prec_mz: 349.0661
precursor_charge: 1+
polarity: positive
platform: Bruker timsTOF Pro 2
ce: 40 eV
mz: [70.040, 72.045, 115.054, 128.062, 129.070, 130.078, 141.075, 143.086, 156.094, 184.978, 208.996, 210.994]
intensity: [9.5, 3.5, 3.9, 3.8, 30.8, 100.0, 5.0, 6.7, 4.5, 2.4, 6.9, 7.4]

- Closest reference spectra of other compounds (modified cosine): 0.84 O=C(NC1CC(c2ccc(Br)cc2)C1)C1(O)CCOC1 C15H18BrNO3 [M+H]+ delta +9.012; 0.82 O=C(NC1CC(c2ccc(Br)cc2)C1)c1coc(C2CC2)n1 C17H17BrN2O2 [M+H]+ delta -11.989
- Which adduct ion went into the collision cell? [M+H]+
- Chemical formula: C15H17BrN4O
- State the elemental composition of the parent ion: C15H18BrN4O+
- What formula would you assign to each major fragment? 208.996 C10H10Br+, 130.078 C10H10+, 129.070 C10H9+, 128.062 C10H8+, 70.040 C2H4N3+
- Predicted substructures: amide; benzene ring; aryl bromide
- Enter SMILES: CC(C(=O)NC1(c2ccccc2Br)CCC1)n1cncn1
- Structure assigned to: N-[1-(2-bromophenyl)cyclobutyl]-2-(1H-1,2,4-triazol-1-yl)propanamide
